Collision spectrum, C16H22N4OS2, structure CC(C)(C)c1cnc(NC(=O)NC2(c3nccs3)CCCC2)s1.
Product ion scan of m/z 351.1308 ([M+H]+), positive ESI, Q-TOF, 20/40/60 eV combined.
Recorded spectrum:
strong (>30%): 152.0538 183.0599
medium (5-30%): 126.9970 168.0361 169.0803
weak (<5%): 86.0068 140.0413 157.0805 200.0860 351.1318
